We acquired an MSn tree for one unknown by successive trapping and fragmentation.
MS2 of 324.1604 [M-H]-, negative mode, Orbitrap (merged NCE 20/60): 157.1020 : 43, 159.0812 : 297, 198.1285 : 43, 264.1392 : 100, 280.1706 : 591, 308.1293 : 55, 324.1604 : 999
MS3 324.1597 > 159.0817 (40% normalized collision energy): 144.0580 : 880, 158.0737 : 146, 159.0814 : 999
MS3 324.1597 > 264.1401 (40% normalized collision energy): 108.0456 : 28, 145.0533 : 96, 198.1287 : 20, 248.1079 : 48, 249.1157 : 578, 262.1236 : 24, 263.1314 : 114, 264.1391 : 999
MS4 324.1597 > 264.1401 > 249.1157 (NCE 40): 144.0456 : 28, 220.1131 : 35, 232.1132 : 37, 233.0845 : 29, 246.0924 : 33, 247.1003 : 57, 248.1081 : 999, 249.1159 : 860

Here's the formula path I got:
C20H22NO3- -(C2H4O2)-> C18H18NO- -(CH3)-> C17H15NO-
Which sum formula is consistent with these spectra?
C20H23NO3
Give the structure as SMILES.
Cc1cc(C)c(-c2c(O)[nH]c3c(c2=O)C(=O)CC(C)(C)C3)c(C)c1
